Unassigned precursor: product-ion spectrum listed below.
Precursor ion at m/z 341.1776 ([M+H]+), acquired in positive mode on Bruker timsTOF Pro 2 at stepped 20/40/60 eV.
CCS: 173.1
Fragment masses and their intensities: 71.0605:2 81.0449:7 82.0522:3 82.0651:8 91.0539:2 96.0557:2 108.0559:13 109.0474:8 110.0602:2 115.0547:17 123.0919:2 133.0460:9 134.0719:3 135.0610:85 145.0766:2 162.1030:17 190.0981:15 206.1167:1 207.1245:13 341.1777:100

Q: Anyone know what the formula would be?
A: C19H21FN4O
Q: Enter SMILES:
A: O=C(NC1CCc2ccc(F)cc21)C1CCN(c2cnccn2)CC1
